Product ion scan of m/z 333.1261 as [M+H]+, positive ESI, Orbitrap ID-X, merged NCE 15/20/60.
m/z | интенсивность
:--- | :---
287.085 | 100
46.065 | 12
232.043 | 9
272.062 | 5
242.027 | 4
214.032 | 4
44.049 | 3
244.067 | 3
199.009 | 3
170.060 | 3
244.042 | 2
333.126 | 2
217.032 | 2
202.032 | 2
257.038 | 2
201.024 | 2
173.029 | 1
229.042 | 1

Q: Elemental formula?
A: C17H20N2O3S
Q: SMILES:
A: N(=CN(C)C)c1scc(-c2ccc(OC)cc2)c1C(=O)OCC
